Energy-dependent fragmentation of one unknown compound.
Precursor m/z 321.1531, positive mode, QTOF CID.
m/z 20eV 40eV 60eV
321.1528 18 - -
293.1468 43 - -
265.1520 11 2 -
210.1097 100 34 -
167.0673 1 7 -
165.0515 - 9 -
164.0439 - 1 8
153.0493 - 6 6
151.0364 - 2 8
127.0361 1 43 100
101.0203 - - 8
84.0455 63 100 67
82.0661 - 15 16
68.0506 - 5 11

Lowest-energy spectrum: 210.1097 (C12H14F2N+) on top. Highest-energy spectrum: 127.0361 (C7H5F2+) on top.
Adduct	[M+H]+
Fragments	210.1097 C12H14F2N+, 127.0361 C7H5F2+, 84.0455 C4H6NO+, 82.0661 C5H8N+, 68.0506 C4H6N+
Formula	C16H18F2N4O
Smiles	Cn1cc(C(=O)N2CCC(Cc3ccc(F)c(F)c3)CC2)nn1
